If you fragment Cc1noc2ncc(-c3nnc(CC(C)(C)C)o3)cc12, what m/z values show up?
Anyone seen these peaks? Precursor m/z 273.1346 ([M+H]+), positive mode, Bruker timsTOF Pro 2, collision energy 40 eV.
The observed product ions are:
# DOMINANT (>30%)
133.041 [C7H5N2O+]; 160.051; 161.035; 175.062 [C8H7N4O+]
# INTERMEDIATE (5-30%)
78.034; 92.014; 105.045 [C6H5N2+]; 106.030 [C6H4NO+]; 108.033; 120.056; 131.048; 134.024; 146.071; 159.043; 173.083 [C9H9N4+]; 217.073 [C10H9N4O2+]
Collision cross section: 168.3
